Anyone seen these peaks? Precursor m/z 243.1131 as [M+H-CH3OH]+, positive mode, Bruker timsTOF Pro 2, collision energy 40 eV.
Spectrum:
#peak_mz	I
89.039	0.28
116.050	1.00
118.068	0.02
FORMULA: C15H18N2O3
RDBE: 8
NAME: 1-[(3-cyanophenyl)methyl]-2-(methoxymethyl)pyrrolidine-2-carboxylic acid
SMILES: COCC1(C(=O)O)CCCN1Cc1cccc(C#N)c1
